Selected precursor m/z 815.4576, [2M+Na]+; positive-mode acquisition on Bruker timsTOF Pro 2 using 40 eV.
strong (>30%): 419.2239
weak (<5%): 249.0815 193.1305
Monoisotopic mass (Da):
396.2337
Which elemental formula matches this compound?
C20H30F2N4O2
Please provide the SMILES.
CN(C)C(CNC(=O)N1CCN(C2CCOCC2)CC1)c1c(F)cccc1F
